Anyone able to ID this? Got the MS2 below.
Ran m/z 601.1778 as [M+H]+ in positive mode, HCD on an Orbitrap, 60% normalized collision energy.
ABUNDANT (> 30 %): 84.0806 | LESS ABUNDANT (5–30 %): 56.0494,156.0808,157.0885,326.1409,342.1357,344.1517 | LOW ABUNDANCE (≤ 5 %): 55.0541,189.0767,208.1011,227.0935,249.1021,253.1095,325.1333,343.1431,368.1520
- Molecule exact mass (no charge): 600.1710
- Which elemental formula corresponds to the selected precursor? C31H30ClN6O3S+
- Give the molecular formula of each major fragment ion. 227.0935 C12H11N4O+, 157.0885 C11H11N+, 156.0808 C11H10N+, 84.0806 C5H10N+, 56.0494 C3H6N+
- What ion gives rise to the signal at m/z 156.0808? C11H10N+
- How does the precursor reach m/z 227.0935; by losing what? C19H19ClN2O2S
- Key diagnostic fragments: 84.0806 = tetrahydropyridinium (piperidine type)
- Molecular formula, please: C31H29ClN6O3S
- What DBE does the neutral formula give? 20
- Class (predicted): Organoheterocyclic compounds > Diazines > Pyrimidines and pyrimidine derivatives
- Does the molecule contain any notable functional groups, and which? secondary amine; aniline nitrogen; sulfonamide; benzene ring; pyridine; piperidine; pyrimidine
- Tentative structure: Cc1ccc2c(NS(=O)(=O)c3ccccc3Cl)cccc2c1Oc1ncccc1-c1ccnc(NC2CCCNC2)n1
- Known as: Kira8
